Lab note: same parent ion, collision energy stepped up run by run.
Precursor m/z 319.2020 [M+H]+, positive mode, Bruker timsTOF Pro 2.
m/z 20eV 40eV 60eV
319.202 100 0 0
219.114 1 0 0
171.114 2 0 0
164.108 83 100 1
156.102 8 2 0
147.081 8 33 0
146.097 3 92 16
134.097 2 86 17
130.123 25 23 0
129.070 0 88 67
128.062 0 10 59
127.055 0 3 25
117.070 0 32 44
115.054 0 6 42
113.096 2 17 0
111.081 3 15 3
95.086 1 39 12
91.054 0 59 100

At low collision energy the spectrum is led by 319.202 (C18H27N2O3+); at high energy, 91.054 (C7H7+) takes over.
Fragment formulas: 164.108 C10H14NO+; 147.081 C10H11O+; 146.097 C10H12N+; 134.097 C9H12N+; 130.123 C7H16NO+; 129.070 C10H9+; 128.062 C10H8+; 127.055 C10H7+. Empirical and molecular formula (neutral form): C18H26N2O3. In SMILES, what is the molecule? O=C(NCCC1CCCCO1)NC1CCOC1c1ccccc1. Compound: 1-[2-(oxan-2-yl)ethyl]-3-(2-phenyloxolan-3-yl)urea.
